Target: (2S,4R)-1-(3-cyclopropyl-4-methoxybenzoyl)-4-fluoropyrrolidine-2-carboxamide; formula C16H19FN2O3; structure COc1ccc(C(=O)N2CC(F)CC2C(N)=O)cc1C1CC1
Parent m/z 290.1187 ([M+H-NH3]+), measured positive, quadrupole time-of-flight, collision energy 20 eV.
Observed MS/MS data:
**over 30%** 175.075 [C11H11O2+],175.082
**5 to 30%** 177.077 [C10H11NO2+],189.104
Ion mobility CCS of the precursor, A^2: 174.5
